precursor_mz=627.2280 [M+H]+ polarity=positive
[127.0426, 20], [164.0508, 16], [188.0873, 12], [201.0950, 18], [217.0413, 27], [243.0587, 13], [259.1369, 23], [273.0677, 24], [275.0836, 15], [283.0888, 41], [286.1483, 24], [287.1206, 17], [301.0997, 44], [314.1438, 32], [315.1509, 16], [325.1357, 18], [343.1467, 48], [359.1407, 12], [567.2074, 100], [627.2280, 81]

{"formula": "C31H32F2N4O8", "smiles": "O=c1c(C(=O)O)cn(C2CC2)c2cc(N3CCC(O)(COc4ccc(N5CC(CNC(C)=O)OC5=O)cc4F)CC3)c(F)cc12", "instrument": "Orbitrap ID-X", "collision_energy": "NCE 20/30/60 merged"}
